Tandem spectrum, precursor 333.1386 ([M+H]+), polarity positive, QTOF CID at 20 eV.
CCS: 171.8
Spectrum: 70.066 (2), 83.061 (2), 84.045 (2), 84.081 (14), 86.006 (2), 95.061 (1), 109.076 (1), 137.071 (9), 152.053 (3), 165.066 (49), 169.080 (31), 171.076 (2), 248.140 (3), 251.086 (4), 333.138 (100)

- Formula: C16H20N4O2S
- Which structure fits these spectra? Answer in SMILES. O=C(CCc1nc(C2CC2)no1)N1CCCCC1c1nccs1
- Title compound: 3-(3-cyclopropyl-1,2,4-oxadiazol-5-yl)-1-[2-(1,3-thiazol-2-yl)piperidin-1-yl]propan-1-one
